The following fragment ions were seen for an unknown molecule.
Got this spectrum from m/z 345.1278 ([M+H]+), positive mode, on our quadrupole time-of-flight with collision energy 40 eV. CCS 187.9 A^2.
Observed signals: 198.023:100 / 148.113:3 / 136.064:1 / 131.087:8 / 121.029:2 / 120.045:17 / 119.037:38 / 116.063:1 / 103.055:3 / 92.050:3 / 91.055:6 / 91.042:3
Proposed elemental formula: C18H20N2O3S
Structure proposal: CS(=O)(=O)Nc1ccc(C(=O)NCC2(c3ccccc3)CC2)cc1
